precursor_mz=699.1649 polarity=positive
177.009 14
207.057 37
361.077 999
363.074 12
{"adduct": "[2M+Na]+", "formula": "C14H18N4O2S2", "smiles": "Cc1csc(C2COCCN2C(=O)NCCc2cscn2)n1", "instrument": "Bruker timsTOF Pro 2", "collision_energy": "20/40/60 eV combined", "ccs": "253.7"}
